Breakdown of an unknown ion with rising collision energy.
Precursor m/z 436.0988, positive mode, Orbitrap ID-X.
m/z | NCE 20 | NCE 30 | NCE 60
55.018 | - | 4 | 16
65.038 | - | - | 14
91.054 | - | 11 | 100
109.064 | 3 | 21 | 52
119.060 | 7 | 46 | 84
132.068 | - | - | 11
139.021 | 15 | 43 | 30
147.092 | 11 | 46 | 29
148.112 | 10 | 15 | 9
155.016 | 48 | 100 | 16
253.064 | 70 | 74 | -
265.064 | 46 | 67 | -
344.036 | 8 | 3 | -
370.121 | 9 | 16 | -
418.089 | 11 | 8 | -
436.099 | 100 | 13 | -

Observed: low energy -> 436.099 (C19H22N3O5S2+) base peak; high energy -> 91.054 (C7H7+) base peak.
- Name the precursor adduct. [M+H]+
- Annotate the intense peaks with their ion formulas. 418.089 C19H20N3O4S2+; 265.064 C12H13N2O3S+; 253.064 C11H13N2O3S+; 155.016 C7H7O2S+; 139.021 C7H7OS+; 91.054 C7H7+
- Formula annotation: C19H21N3O5S2
- Resolved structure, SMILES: Cc1ccc(S(=O)(=O)Cc2noc(CCNS(=O)(=O)c3ccc(C)cc3)n2)cc1
- Annotated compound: 4-METHYL-N-(2-{3-[(4-METHYLBENZENESULFONYL)METHYL]-1,2,4-OXADIAZOL-5-YL}ETHYL)BENZENE-1-SULFONAMIDE
